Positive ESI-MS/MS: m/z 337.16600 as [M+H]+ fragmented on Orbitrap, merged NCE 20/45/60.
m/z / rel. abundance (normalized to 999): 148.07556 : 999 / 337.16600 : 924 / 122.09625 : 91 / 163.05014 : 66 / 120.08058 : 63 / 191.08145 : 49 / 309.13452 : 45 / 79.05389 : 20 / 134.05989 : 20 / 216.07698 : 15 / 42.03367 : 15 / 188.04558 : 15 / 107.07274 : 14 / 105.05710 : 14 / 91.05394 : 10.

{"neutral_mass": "336.1586", "fragments": "309.13452 C17H17N4O2+, 148.07556 C9H10NO+, 122.09625 C8H12N+, 120.08058 C8H10N+", "neutral_losses": "C2H4 (ethylene) to 309.13452", "formula": "C19H20N4O2", "rdbe": "12", "smiles": "CCn1cnc2cc(NC(=O)c3ccc(N(C)C)cc3)ccc2c1=O"}
